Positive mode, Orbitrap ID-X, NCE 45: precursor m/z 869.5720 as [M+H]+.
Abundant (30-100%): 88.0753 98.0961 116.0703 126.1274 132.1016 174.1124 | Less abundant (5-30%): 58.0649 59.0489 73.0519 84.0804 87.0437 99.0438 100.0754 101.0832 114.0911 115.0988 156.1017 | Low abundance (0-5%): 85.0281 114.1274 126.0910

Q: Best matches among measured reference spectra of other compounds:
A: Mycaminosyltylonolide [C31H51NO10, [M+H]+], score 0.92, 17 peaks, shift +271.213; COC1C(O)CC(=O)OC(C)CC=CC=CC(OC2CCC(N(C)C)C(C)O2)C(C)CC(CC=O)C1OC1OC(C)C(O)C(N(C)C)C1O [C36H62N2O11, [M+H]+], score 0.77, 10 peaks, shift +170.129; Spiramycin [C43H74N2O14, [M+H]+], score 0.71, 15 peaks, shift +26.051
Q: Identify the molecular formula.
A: C46H80N2O13
Q: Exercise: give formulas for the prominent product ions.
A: 174.1124 C8H16NO3+; 156.1017 C8H14NO2+; 132.1016 C6H14NO2+; 126.1274 C8H16N+; 116.0703 C5H10NO2+; 98.0961 C6H12N+; 88.0753 C4H10NO+; 58.0649 C3H8N+
Q: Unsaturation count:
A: 8
Q: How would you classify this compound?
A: Carbohydrates and carbohydrate conjugates
Q: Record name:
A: Tilmicosin
Q: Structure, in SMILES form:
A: CCC1OC(=O)CC(O)C(C)C(OC2OC(C)C(O)C(N(C)C)C2O)C(CCN2CC(C)CC(C)C2)CC(C)C(=O)C=CC(C)=CC1COC1OC(C)C(O)C(OC)C1OC
